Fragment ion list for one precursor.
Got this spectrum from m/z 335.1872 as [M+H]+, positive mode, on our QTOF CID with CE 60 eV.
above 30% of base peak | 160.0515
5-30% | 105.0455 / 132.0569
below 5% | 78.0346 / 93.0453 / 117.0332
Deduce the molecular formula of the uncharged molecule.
C20H22N4O
Report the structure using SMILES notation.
Cc1ccn2ncc(C(=O)N3CCCC3CCc3ccccc3)c2n1
